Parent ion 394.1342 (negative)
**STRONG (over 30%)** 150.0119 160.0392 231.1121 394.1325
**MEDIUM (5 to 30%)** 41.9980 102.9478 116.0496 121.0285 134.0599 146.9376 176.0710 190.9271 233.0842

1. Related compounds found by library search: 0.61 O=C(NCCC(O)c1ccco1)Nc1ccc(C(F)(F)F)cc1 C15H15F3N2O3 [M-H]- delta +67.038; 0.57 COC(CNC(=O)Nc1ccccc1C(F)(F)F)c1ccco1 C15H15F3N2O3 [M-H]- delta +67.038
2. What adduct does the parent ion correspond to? [M-H]-
3. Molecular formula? C20H21N5O2S
4. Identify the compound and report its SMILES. O=C(CNC(=O)c1ccccc1)NC1CCN(c2nc3cccnc3s2)CC1
5. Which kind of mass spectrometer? Orbitrap ID-X
6. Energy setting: NCE 20/45/60 merged
